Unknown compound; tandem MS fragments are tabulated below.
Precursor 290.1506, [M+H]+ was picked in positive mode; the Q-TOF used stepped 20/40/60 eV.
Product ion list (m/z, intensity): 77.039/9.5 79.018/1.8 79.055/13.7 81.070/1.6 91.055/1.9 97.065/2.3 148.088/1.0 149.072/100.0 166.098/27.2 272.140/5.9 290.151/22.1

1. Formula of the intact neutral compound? C15H19N3O3
2. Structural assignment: O=C(NC1CC(C(=O)O)C2CC12)c1cc2n(n1)CCCC2
